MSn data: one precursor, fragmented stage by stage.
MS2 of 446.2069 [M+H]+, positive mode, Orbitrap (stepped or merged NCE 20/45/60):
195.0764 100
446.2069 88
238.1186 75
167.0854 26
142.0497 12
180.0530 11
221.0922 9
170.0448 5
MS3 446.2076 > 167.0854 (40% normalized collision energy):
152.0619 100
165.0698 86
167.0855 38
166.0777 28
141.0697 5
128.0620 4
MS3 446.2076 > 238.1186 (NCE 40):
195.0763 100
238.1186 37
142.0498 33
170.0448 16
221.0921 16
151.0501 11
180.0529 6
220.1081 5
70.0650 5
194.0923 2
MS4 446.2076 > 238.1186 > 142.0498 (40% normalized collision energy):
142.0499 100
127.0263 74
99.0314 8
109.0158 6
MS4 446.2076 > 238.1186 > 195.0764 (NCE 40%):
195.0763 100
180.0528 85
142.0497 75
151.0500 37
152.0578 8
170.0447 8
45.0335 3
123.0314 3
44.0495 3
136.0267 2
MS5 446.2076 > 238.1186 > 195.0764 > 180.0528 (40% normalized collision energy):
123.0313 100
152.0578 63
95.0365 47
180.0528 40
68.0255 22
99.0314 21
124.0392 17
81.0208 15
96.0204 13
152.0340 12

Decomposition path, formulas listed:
C26H28N3O4+ -(C13H17N3O4)-> C13H11+
C26H28N3O4+ -(C15H12O)-> C11H16N3O3+ -(C2H5N)-> C9H11N2O3+ -(CH3)-> C8H8N2O3+
What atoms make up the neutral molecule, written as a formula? C26H27N3O4. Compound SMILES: COc1cn2c(cc1=O)C(=O)N(CCNC(=O)CC(c1ccccc1)c1ccccc1)CC2.
